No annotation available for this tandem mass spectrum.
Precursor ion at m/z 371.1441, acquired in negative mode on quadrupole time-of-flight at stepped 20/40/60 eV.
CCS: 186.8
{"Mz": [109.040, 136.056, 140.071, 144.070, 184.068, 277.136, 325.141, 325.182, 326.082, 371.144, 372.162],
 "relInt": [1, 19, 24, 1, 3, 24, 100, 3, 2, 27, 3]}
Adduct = [M+HCOO]-
Precursor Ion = C17H24FN2O4S-
Formula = C16H23FN2O2S
Rdbe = 6
Groups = alcohol, urea, thioether, benzene ring, aryl fluoride
Name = 1-({4-fluoro-2-[(methylsulfanyl)methyl]phenyl}methyl)-3-[(3-hydroxycyclopentyl)methyl]urea
Smiles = CSCc1cc(F)ccc1CNC(=O)NCC1CCC(O)C1
